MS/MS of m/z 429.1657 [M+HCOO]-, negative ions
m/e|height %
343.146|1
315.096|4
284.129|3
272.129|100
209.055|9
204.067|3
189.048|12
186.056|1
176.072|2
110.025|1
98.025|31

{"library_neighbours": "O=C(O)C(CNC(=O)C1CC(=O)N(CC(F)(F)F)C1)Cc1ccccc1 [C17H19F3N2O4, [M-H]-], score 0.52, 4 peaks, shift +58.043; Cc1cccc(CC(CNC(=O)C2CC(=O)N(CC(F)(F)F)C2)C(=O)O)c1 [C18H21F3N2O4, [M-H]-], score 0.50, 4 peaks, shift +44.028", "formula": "C19H23F3N2O3", "groups": "amide, lactam, benzene ring, trifluoromethyl", "smiles": "O=C(NCc1ccccc1OC1CCCC1)C1CC(=O)N(CC(F)(F)F)C1", "instrument": "Bruker timsTOF Pro 2", "collision_energy": "40 eV", "ccs": "198.6"}
